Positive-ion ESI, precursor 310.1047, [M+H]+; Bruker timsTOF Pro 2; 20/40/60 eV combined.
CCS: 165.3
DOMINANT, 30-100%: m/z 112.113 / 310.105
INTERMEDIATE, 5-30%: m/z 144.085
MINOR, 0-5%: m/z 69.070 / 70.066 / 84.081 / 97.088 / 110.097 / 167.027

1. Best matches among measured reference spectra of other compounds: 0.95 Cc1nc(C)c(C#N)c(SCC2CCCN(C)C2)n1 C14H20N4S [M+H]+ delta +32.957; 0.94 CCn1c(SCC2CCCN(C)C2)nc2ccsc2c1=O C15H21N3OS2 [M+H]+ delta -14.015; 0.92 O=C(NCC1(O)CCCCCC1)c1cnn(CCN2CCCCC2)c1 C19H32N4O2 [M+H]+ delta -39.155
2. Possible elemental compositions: C14H19N3OS2 (+1.5 ppm), C11H20FN3O2S2 (-2.2 ppm), C11H17F6NS (-3.8 ppm); 49 CHNOPSFCl formulas within 10 ppm
3. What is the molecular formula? C14H19N3OS2
4. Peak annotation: 144.085 C7H14NS+; 112.113 C7H14N+
5. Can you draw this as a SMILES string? c12sccc1nc(SCC1CCCN(C)C1)n(C)c2=O
